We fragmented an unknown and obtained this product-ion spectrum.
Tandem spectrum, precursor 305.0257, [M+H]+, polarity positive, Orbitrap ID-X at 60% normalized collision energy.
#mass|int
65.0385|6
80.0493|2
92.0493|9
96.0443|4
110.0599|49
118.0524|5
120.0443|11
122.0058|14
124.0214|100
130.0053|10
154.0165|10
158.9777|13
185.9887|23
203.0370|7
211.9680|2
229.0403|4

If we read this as [M+H]+, the neutral should be 305.0257 - 1.0073 = 304.0184 Da.
Of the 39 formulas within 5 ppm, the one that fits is C13H9ClN4OS (-0.4 ppm, RDBE 11).
Identify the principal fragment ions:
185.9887 C6H5ClN3S+, loss of C7H5NO
154.0165 C6H5ClN3+, loss of C7H5NOS
124.0214 C6H6NS+, loss of C7H4ClN3O
122.0058 C6H4NS+, loss of C7H6ClN3O
92.0493 C6H6N+, loss of C7H4ClN3OS
For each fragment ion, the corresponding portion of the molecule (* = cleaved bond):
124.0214 *SCc1ccccn1
122.0058 *SCc1ccccn1
92.0493 *Cc1ccccn1
This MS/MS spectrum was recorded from O=c1nc(SCc2ccccn2)nc2ccc(Cl)cn12, which has the formula C13H9ClN4OS.
